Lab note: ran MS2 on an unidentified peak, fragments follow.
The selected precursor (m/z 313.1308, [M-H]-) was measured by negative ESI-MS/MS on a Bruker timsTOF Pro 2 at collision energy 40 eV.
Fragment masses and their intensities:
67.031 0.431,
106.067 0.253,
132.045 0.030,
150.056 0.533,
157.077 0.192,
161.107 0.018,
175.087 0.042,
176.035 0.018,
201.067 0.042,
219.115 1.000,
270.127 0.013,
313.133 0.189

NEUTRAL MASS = 314.1379
FORMULA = C16H18N4O3
GROUPS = amide, benzene ring, morpholine, imidazole
SMILES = C1CN(C(=O)c2cc(NC(=O)c3cnc[nH]3)ccc2C)CCO1
